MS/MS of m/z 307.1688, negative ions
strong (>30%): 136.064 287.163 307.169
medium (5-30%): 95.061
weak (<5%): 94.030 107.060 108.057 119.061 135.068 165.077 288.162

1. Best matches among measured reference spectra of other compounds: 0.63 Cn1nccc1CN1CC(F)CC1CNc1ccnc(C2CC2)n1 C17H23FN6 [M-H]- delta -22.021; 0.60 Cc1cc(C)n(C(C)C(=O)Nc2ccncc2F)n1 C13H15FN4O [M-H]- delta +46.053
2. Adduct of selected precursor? [M-H]-
3. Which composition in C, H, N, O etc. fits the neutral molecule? C14H21FN6O
4. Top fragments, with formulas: 287.163 C14H19N6O-, 119.061 C7H7N2-, 95.061 C5H7N2-
5. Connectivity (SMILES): Cc1n[nH]c(C)c1C1COCCN1Cc1ncnn1CCF
6. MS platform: Bruker timsTOF Pro 2
7. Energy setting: 20/40/60 eV combined
8. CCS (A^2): 166.8
